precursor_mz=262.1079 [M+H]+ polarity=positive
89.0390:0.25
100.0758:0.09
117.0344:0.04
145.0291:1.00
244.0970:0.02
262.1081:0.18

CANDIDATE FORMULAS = C6H17ClFN5O3 (+0.9 ppm), C14H15NO4 (+2.0 ppm), C7H12F5N5 (-2.5 ppm), C15H11N5 (-3.1 ppm); 17 CHNOPSFCl formulas within 10 ppm
FORMULA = C14H15NO4
FRAGMENTS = 145.0291 C9H5O2+; 100.0758 C5H10NO+; 89.0390 C7H5+
RDBE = 8
GROUPS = amide, alcohol, benzene ring, pyrrolidine, furan
NAME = (3R,5S)-1-(1-benzofuran-3-carbonyl)-5-(hydroxymethyl)pyrrolidin-3-ol
SMILES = O=C(c1coc2ccccc12)N1CC(O)CC1CO
INSTRUMENT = Bruker timsTOF Pro 2
COLLISION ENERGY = 20/40/60 eV combined
CCS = 157.8
